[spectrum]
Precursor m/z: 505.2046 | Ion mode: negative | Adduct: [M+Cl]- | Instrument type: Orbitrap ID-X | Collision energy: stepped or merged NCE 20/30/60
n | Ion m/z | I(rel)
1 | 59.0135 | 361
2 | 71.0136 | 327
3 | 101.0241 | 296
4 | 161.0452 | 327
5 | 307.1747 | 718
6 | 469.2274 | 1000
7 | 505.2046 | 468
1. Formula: C20H38O12
2. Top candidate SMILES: CC(C)CCC(O)CCOC1OC(CO)C(O)C(O)C1OC1OC(CO)C(O)C(O)C1O
